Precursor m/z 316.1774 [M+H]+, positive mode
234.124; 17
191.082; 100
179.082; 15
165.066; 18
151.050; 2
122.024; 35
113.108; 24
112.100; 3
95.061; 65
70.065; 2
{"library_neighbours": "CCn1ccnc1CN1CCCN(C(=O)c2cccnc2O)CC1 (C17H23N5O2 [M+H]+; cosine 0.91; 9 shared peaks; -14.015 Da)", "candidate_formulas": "C11H24F3N5S (-1.0 ppm), C16H21N5O2 (+1.9 ppm), C11H19F2N9 (-9.6 ppm); 24 CHNOPSFCl formulas within 10 ppm", "formula": "C16H21N5O2", "fragments": "191.082 C10H11N2O2+; 122.024 C6H4NO2+; 95.061 C5H7N2+", "rdbe": "9", "name": "3-{4-[(1-methyl-1H-imidazol-2-yl)methyl]-1,4-diazepane-1-carbonyl}pyridin-2-ol", "smiles": "Cn1ccnc1CN1CCCN(C(=O)c2cccnc2O)CC1", "instrument": "Bruker timsTOF Pro 2", "collision_energy": "40 eV", "ccs": "167.8"}
